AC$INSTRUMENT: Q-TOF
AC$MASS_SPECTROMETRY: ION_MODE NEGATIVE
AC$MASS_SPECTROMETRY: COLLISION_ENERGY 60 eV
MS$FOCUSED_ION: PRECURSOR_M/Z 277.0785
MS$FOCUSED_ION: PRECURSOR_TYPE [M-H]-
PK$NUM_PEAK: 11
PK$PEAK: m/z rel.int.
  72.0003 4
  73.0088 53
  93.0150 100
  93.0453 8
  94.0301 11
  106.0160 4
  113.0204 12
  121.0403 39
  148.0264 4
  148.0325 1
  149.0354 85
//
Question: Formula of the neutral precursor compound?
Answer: C14H12F2N2O2
Question: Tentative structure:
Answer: COc1ccc(NC(=O)c2cc(F)cc(F)c2)c(C)n1
Question: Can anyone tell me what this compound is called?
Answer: 3,5-difluoro-N-(6-methoxy-2-methylpyridin-3-yl)benzamide
